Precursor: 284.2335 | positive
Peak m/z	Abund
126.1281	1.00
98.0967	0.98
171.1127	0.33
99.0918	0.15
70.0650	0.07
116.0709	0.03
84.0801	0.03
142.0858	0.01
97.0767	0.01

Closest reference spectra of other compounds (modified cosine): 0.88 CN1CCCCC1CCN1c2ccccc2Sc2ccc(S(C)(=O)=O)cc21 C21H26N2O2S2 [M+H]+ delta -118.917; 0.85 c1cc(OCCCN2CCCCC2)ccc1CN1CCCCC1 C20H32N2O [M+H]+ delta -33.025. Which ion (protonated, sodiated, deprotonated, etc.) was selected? [M+H]+. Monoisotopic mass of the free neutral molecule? 283.2260. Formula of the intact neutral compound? C15H29N3O2. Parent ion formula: C15H30N3O2+. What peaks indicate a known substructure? 84.0801 = tetrahydropyridinium (piperidine type). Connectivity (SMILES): CC(O)C(=O)N1CCN(CCC2CCCCN2C)CC1. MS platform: Bruker timsTOF Pro 2. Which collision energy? 40 eV. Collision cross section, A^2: 161.3.
